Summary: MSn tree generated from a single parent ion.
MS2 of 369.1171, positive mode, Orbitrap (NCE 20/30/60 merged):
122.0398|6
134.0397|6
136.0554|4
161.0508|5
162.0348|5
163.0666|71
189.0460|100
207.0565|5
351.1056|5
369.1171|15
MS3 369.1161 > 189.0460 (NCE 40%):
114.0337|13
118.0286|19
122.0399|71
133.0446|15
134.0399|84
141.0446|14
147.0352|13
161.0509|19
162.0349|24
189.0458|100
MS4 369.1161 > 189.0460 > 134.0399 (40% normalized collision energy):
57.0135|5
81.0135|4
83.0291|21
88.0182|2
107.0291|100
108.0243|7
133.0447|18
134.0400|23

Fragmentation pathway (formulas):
C19H15F2N4O2+ -(C9H9FN2O)-> C10H6FN2O+ -(C2HNO)-> C8H5FN+
1. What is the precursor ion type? [M+H]+
2. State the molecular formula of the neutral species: C19H14F2N4O2
3. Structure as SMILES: c1(NC(=O)c2cnn(-c3ccccc3F)c2)ccc(F)c(NC(=O)C=C)c1
